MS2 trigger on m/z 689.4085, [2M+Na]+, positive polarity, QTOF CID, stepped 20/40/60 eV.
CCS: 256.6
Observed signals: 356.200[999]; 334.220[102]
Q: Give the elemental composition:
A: C20H28FNO2
